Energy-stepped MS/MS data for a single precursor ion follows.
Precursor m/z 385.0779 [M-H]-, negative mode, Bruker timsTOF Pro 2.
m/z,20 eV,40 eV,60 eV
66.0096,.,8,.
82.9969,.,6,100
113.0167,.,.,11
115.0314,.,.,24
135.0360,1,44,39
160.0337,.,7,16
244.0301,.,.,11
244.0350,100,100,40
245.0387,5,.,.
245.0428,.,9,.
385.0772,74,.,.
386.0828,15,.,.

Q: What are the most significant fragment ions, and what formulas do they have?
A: 244.0350 C12H7FN3S-
Q: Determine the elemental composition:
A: C18H15FN4O3S
Q: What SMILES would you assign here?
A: O=C(O)C1CCCN1C(=O)c1nc(-c2cccs2)n(-c2cccc(F)c2)n1
